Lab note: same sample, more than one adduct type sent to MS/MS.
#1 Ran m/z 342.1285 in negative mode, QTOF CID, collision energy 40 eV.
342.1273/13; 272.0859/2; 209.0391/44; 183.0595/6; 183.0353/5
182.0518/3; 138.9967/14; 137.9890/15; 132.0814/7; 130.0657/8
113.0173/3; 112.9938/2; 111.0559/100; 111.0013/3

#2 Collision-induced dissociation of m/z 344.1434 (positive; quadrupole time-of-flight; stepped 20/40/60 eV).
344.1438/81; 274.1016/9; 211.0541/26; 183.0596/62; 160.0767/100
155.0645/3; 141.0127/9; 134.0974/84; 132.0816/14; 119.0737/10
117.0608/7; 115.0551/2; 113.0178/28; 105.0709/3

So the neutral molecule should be 343.1358 from 342.1285 as [M-H]-; 343.1361 from 344.1434 as [M+H]+.
Question: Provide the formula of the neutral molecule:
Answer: C18H21N3O2S
Question: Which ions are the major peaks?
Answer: from the [M-H]- precursor, 209.0391 C9H9N2O2S-; 138.9967 C5H3N2OS-; 137.9890 C5H2N2OS-; 132.0814 C9H10N-; 130.0657 C9H8N-
Question: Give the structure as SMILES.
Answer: Cc1cccc2c1N(C(=O)Cc1csc(NC(=O)C(C)C)n1)CC2
